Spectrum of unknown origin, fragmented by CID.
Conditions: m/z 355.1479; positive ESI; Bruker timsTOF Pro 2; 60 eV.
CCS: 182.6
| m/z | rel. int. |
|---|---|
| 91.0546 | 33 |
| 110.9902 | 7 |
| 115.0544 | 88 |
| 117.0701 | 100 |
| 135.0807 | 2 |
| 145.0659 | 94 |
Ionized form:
[M+H]+
Elemental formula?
C20H22N2O2S
Structural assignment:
O=C(c1ccc2c(c1)CCC2)N1CCCN(C(=O)c2cccs2)CC1
